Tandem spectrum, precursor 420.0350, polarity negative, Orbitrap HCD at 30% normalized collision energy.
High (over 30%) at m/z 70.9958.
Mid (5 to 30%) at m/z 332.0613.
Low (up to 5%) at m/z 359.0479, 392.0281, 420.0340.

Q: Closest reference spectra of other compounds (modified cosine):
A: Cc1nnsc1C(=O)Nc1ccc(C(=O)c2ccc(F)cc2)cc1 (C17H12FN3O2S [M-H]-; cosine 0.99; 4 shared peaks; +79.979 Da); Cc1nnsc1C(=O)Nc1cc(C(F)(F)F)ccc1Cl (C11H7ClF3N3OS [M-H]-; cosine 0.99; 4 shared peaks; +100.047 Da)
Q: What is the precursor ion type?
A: [M-H]-
Q: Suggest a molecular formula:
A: C15H9F6N5OS
Q: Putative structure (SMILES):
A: Cc1nnsc1C(=O)Nc1ccc(-n2nc(C(F)(F)F)cc2C(F)(F)F)cc1
